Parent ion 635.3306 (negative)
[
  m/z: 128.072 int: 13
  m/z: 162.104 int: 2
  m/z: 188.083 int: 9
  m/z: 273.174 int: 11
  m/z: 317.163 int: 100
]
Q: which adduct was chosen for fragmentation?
[2M-H]-
Top-ranked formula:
C16H22N4O3
Candidate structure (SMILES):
O=C(O)C1CCCCN1C(=O)C1CCN(c2cnccn2)CC1
Which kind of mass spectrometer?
Bruker timsTOF Pro 2
CE:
20/40/60 eV combined
CCS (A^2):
253.4
